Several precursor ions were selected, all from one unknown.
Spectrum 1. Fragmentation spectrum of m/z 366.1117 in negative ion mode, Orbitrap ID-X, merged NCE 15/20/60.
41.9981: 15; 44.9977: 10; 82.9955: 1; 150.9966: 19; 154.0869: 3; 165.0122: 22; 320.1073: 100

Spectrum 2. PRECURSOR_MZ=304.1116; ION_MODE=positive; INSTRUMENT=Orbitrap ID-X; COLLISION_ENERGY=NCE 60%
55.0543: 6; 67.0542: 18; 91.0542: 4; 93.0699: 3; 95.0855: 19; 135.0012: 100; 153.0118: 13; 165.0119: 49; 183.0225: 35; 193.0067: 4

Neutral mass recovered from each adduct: 321.1135 from 366.1117 as [M+HCOO]-; 321.1149 from 304.1116 as [M+H-H2O]+.
State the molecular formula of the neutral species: C15H19N3O3S. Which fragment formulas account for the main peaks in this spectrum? from the [M+H-H2O]+ precursor, 165.0119 C7H5N2OS+; 153.0118 C6H5N2OS+; 135.0012 C6H3N2S+; 95.0855 C7H11+; 67.0542 C5H7+. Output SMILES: O=C(Cn1cnc2sccc2c1=O)NCC1(O)CCCCC1.
